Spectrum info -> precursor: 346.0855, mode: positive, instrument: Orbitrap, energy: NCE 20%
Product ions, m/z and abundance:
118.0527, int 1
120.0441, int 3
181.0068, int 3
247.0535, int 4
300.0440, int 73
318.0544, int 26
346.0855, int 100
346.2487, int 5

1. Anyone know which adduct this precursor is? [M+H]+
2. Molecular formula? C16H15N3O4S
3. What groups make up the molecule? ester; aniline nitrogen; sulfonamide; benzene ring; pyridine
4. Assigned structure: CCOC(=O)c1ccc(NS(=O)(=O)c2c[nH]c3ncccc23)cc1
